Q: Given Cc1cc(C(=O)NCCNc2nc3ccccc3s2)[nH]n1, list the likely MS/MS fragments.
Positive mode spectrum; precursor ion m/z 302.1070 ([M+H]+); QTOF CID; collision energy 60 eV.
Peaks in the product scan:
(81.0450 0.03)
(108.0561 1.00)
(109.0111 0.15)
(109.0401 0.67)
(117.0577 0.03)
(124.0219 0.03)
(136.0216 0.05)
(150.0377 0.07)
(151.0337 0.06)
(152.0821 0.04)
(177.0491 0.05)
